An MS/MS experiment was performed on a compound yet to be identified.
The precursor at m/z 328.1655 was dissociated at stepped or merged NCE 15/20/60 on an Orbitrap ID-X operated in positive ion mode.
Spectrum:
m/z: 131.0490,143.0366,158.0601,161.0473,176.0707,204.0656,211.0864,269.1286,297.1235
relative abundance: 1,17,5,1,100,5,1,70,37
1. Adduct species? [M+H]+
2. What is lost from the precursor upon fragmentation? CH5N (methylamine) to 297.1235
3. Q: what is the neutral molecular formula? C18H21N3O3
4. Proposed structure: CNC(=O)C1(NC(=O)c2cc3ccccc3c(OC)n2)CCCC1
